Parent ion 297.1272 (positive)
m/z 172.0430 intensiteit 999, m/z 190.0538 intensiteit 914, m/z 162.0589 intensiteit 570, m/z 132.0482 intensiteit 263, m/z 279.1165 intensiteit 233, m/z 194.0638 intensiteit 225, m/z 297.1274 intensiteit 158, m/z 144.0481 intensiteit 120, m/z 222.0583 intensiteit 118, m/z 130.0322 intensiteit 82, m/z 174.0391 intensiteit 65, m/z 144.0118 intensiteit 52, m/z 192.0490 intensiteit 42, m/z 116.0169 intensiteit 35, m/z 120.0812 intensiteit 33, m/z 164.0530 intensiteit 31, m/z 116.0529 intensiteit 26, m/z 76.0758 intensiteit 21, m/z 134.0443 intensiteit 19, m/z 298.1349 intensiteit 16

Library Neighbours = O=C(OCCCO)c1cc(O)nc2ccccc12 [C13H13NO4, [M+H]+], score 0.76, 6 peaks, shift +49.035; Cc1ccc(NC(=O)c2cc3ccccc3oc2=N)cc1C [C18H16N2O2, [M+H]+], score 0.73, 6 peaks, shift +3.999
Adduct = [M+H]+
Candidate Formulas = C14H20N2O3S (+1.6 ppm), C19H17FO2 (-4.5 ppm), C13H25ClO3S (-4.6 ppm), C12H17FN6S (-6.8 ppm), C12H19F3N2OS (+9.8 ppm); 34 CHNOPSFCl formulas within 10 ppm
Formula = C14H20N2O3S
Neutral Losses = H2O (water) to 279.1165
Smiles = Cc1ccc(NC(=O)CSCC(=O)NCCCO)cc1
Instrument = Bruker timsTOF Pro 2
Collision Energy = 20 eV
Ccs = 175.2
